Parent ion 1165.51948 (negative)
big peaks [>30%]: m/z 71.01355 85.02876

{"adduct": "[M+Cl]-", "formula": "C55H86O24", "fragments": "71.01355 C3H3O2-", "class": "Terpene glycosides", "np_class": "Terpenoids; Triterpenoids", "groups": "carboxylic acid; ester; alcohol; glycoside", "smiles": "CC=C(C)C(=O)OC1C(O)C2(COC(C)=O)C(O)CC3(C)C(=CCC4C5(C)CCC(OC6OC(C(=O)O)C(OC7OC(CO)C(O)C(O)C7O)C(O)C6OC6OC(CO)C(O)C(O)C6O)C(C)(CO)C5CCC43C)C2CC1(C)C", "instrument": "Orbitrap ID-X", "collision_energy": "merged NCE 15/20/60"}
